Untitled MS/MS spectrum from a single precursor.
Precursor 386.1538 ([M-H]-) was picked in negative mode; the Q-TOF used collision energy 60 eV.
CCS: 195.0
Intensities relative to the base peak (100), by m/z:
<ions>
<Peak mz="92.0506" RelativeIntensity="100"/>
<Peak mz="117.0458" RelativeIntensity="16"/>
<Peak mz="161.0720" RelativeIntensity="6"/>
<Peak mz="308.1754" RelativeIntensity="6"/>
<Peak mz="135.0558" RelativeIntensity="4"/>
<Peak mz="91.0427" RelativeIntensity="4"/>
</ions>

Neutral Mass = 387.1617
Formula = C20H25N3O3S
Groups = amide, tertiary amine, aniline nitrogen, sulfonamide, benzene ring, piperidine
Smiles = CS(=O)(=O)Nc1ccccc1C(=O)NC1CCN(Cc2ccccc2)CC1
Name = N-(1-benzylpiperidin-4-yl)-2-methanesulfonamidobenzamide
